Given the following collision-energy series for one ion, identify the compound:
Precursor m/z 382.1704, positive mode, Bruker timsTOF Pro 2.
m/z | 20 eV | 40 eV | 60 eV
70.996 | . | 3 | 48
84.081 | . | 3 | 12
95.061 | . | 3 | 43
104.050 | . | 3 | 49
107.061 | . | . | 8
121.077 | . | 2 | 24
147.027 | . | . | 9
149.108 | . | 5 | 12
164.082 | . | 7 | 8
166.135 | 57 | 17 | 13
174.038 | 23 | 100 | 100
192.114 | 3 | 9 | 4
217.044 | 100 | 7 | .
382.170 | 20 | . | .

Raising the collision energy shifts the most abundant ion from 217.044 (C11H9N2OS+) to 174.038 (C10H8NS+).
Precursor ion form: [M+H]+
Major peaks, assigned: 217.044 C11H9N2OS+; 174.038 C10H8NS+; 166.135 C9H16N3+; 149.108 C9H13N2+; 121.077 C7H9N2+; 104.050 C7H6N+; 95.061 C5H7N2+; 84.081 C5H10N+
Molecular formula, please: C20H23N5OS
Q: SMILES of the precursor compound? Cn1nccc1C1CCN(C(=O)NCc2csc(-c3ccccc3)n2)CC1
